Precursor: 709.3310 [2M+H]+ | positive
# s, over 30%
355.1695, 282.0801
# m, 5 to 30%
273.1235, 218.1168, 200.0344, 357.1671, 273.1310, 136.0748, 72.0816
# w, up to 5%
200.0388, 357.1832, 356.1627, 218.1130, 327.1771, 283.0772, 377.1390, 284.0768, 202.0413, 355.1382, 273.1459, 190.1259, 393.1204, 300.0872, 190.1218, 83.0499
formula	C17H26N2O4S
fragments	282.0801 C13H16NO4S+; 218.1168 C13H16NO2+; 136.0748 C8H10NO+
smiles	CCOc1ccc(S(=O)(=O)N(CC)CC)cc1NC(=O)C1CCC1
instrument	Bruker timsTOF Pro 2
collision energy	40 eV
ccs	258.5
